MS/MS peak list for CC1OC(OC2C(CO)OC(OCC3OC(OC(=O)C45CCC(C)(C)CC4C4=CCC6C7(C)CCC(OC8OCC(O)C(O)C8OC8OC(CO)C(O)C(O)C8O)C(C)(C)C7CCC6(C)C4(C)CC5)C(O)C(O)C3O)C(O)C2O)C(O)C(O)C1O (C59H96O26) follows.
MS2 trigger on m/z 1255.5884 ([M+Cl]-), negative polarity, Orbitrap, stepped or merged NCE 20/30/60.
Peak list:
101.0236:100(C4H5O3-) 161.0445:98(C6H9O5-) 163.0598:63(C6H11O5-) 469.1573:47
